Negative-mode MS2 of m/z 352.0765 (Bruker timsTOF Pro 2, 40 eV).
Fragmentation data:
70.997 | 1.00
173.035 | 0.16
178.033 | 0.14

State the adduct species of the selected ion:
[M-H]-
Deduce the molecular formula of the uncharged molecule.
C18H15N3O3S
Which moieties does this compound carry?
amide, benzene ring, furan, thiazole
Assigned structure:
Cc1ccc(-c2nc(C)c(C(=O)Nc3ccc4oc(C)nc4c3)s2)o1
